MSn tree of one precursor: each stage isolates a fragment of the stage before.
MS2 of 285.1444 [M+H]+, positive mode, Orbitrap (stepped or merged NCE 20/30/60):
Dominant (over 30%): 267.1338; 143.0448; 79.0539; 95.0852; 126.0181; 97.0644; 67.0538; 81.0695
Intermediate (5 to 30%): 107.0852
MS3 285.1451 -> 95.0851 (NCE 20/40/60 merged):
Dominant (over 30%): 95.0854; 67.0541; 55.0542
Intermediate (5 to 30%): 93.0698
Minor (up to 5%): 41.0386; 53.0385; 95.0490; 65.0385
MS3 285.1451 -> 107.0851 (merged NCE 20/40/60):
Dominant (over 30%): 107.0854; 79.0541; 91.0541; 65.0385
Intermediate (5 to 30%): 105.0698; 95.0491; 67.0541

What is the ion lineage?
C13H21N2O5+ -(C6H10N2O5)-> C7H11+
C13H21N2O5+ -(C5H10N2O5)-> C8H11+
Question: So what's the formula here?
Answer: C13H20N2O5
Question: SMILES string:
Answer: COc1cc(C(=O)NC(CCO)C2CCOCC2)on1
